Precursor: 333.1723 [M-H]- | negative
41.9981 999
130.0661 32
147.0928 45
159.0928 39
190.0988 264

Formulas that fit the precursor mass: C20H22N4O (+0.6 ppm), C14H27ClF4N2 (-0.9 ppm), C16H27FO6 (+1.2 ppm), C17H31FOS2 (-1.4 ppm), C9H25ClF2N8O (-3.6 ppm); 17 CHNOPSFCl formulas within 5 ppm
Determine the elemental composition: C20H22N4O
Predicted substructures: amide; benzene ring; pyridine; indole
Tentative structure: O=C(NCCc1c[nH]c2ccccc12)c1ccc(NCC2CC2)nc1
MS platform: Orbitrap ID-X
Collision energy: NCE 45%
